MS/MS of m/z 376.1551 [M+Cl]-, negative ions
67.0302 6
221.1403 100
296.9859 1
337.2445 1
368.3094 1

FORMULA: C18H23N5O2
FRAGMENTS: 221.1403 C11H17N4O-, 67.0302 C3H3N2-
RDBE: 10
SMILES: O=C(NCCn1cccn1)C1CCCN(C(=O)Nc2ccccc2)C1
NAME: N1-phenyl-N3-[2-(1H-pyrazol-1-yl)ethyl]piperidine-1,3-dicarboxamide
INSTRUMENT: Bruker timsTOF Pro 2
COLLISION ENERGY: 40 eV
CCS: 190.3
